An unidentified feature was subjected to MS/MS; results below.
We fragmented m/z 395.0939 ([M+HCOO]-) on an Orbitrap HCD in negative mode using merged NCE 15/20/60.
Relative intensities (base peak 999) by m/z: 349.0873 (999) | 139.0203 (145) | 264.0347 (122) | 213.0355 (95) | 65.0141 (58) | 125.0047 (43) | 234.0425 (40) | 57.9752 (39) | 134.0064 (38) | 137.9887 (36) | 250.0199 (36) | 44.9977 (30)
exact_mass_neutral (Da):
350.0968
Formula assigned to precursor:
C17H20ClN4O3S-
What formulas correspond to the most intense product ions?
349.0873 C16H18ClN4OS-, 250.0199 C11H9ClN3S-, 57.9752 CNS-
Fragment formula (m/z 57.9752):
CNS-
What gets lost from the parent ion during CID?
CH2O2 (formic acid from the adduct) to 349.0873
What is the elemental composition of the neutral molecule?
C16H19ClN4OS
Anyone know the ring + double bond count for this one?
9
What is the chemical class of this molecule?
Thioethers / Aryl thioethers
What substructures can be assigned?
amide; aniline nitrogen; thioether; benzene ring; pyrimidine; aryl chloride
Give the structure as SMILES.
O=C(CSc1cc(NCc2ccc(Cl)cc2)ncn1)NCCC
